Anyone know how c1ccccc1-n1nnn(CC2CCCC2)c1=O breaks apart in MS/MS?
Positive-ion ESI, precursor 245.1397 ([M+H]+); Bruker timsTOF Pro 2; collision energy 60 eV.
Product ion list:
low abundance (0-5%): 78.047, 90.034, 105.046, 163.062
less abundant (5-30%): 92.050, 93.058, 106.053, 107.061, 120.044
abundant (30-100%): 77.039, 80.050
